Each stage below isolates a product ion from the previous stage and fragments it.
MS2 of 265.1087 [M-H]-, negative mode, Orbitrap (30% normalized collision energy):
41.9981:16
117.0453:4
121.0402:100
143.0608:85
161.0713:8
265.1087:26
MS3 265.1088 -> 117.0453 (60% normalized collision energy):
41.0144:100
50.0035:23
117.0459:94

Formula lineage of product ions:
C15H13N4O- -(C8H8N2O)-> C7H5N2-
Suggest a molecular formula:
C15H14N4O
Annotated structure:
CC(NC(=O)c1cccnc1)c1nc2ccccc2[nH]1
